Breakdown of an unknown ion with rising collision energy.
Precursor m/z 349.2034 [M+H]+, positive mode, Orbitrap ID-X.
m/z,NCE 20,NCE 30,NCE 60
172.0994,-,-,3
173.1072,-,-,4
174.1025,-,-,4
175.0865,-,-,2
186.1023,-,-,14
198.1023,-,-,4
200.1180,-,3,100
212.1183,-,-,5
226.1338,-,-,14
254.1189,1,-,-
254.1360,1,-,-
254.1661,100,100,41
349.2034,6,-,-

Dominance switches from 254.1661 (C16H20N3+) to 200.1180 (C12H14N3+) across the collision energy range.
Major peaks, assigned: 254.1661 C16H20N3+, 226.1338 C14H16N3+, 200.1180 C12H14N3+, 186.1023 C11H12N3+
Formula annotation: C21H24N4O
What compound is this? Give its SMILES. Cc1cc(C)c2ccc(N3CCCC(COc4ccncc4)C3)nc2n1
Identify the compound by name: 2,4-dimethyl-7-{3-[(pyridin-4-yloxy)methyl]piperidin-1-yl}-1,8-naphthyridine
